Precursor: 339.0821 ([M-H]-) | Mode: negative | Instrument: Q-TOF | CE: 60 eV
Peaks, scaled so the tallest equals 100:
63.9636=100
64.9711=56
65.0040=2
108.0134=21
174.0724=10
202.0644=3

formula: C15H17FN2O4S
groups: amide, sulfonamide, benzene ring, furan, aryl fluoride
smiles: Cc1cc(NC(=O)c2cc(S(=O)(=O)N(C)C)oc2C)ccc1F
